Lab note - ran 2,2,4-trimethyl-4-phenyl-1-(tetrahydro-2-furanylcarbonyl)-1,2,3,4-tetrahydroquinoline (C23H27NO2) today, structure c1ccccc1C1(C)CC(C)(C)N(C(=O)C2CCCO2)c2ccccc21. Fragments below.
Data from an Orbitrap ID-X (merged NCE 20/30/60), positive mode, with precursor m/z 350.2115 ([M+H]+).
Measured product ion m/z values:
strong (>30%): 71.0490 [C4H7O+] 252.1749 [C18H22N+] 294.1493 [C19H20NO2+] 350.2113 [C23H28NO2+]
medium (5-30%): 196.1121 [C14H14N+] 276.1388 [C19H18NO+] 118.0648 [C8H8N+] 43.0541 [C3H7+] 332.2012 [C23H26NO+] 232.1335 [C14H18NO2+] 218.1178 [C13H16NO2+]
weak (<5%): 174.1279 [C12H16N+] 41.0384 [C3H5+] 234.0917 [C16H12NO+] 103.0539 [C8H7+] 159.1169 [C12H15+]
